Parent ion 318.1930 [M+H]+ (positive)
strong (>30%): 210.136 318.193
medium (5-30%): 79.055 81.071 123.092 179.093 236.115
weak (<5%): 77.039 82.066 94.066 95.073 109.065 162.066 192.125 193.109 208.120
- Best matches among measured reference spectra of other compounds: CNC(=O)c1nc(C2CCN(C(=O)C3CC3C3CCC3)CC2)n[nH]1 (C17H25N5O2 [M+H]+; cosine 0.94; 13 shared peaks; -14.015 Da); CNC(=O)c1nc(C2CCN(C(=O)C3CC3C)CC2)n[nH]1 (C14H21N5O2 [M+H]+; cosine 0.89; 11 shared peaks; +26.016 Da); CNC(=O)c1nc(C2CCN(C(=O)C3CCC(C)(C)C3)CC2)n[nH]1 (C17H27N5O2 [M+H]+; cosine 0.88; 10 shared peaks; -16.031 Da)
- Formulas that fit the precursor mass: C16H23N5O2 (+1.7 ppm), C13H24FN5O3 (-1.9 ppm), C14H28N3O3P (-3.5 ppm), C11H23F4N5O (+5.8 ppm); 15 CHNOPSFCl formulas within 10 ppm
- Candidate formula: C16H23N5O2
- Major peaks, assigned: 210.136 C9H16N5O+; 179.093 C8H11N4O+; 81.071 C6H9+
- Rings/DBs: 8
- Substructures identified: amide; piperidine
- Resolved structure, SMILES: CNC(=O)c1nc(C2CCN(C(=O)C3CC3C3CC3)CC2)n[nH]1
- What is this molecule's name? 3-{1-[(1R,2S)-[1,1'-bi(cyclopropane)]-2-carbonyl]piperidin-4-yl}-N-methyl-1H-1,2,4-triazole-5-carboxamide
- Instrument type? Bruker timsTOF Pro 2
- Collision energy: 20/40/60 eV combined
- CCS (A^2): 171.2
